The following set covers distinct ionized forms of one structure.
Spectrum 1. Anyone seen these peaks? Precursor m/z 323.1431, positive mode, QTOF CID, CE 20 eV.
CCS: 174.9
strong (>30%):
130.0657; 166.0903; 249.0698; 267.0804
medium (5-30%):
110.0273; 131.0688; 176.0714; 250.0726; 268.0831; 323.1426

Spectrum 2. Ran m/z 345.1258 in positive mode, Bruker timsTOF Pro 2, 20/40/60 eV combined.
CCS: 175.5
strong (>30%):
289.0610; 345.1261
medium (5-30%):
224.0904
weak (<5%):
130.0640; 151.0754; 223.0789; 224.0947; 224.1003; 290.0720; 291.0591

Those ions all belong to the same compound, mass 322.1358 from 323.1431 as [M+H]+, 322.1366 from 345.1258 as [M+Na]+.
FORMULA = C16H22N2O3S
FRAGMENTS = from the [M+Na]+ precursor, 289.0610 C12H14N2NaO3S+; 224.0904 C12H13N2NaO+
SMILES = O=S(=O)(CCNC(=O)Cc1c[nH]c2ccccc12)C(C)(C)C
